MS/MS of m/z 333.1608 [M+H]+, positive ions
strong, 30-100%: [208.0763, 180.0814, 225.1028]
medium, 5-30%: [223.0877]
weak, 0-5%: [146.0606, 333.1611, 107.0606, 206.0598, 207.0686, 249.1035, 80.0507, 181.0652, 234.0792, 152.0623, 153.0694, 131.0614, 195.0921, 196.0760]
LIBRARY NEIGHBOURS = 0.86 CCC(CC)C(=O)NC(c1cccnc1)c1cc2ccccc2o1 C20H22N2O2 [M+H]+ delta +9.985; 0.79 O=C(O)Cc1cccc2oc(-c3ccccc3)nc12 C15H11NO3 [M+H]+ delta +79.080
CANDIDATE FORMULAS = C21H20N2O2 (+3.1 ppm), C12H26ClFN2O5 (+6.3 ppm), C18H24N2O2S (-7.0 ppm); 51 CHNOPSFCl formulas within 10 ppm
FORMULA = C21H20N2O2
FRAGMENTS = 225.1028 C14H13N2O+, 208.0763 C14H10NO+, 180.0814 C13H10N+
SMILES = O=C(CC1C=CCC1)NC(c1cccnc1)c1cc2ccccc2o1
INSTRUMENT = Bruker timsTOF Pro 2
COLLISION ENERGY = 40 eV
CCS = 188.7
